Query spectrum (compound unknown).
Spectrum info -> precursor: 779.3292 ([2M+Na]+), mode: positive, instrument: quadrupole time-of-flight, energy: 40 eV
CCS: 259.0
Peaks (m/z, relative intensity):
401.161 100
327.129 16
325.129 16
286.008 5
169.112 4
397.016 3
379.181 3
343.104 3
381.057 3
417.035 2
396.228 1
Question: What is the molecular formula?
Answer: C20H27ClN2O3
Question: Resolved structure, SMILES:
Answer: CCN(C(=O)c1ccc(Cl)cc1)C1CCN(C(=O)C(C)OCC2CC2)C1
